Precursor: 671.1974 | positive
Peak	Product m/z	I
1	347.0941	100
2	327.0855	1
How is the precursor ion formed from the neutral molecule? [2M+Na]+
What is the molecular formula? C14H14F2N4O3
Precursor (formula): C28H28F4N8NaO6+
Instrument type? Bruker timsTOF Pro 2
Energy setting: 20/40/60 eV combined
Collision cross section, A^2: 231.7
